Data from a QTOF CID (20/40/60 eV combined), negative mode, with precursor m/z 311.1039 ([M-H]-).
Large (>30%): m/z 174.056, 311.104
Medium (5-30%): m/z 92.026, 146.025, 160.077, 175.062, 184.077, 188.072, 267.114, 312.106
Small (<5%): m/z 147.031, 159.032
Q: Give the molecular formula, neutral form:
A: C17H16N2O4
Q: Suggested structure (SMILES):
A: O=C(NC1(C(=O)O)CC1)c1cccc(OCc2cccnc2)c1
